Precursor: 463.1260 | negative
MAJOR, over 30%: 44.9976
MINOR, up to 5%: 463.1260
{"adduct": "[M+HCOO]-", "candidate_formulas": "C14H28ClN2O8P (+1.5 ppm), C17H21F3N4O3S (-2.0 ppm), C12H24F2N6O4S2 (+2.3 ppm), C15H21ClF2N8S (+2.7 ppm), C13H23F5O9 (+3.8 ppm); 108 CHNOPSFCl formulas within 5 ppm", "formula": "C17H21F3N4O3S", "groups": "sulfonamide, benzene ring, piperidine, trifluoromethyl", "smiles": "Cn1c(C2CCN(S(C)(=O)=O)CC2)nn(Cc2cccc(C(F)(F)F)c2)c1=O", "instrument": "Orbitrap ID-X", "collision_energy": "stepped or merged NCE 15/20/60"}
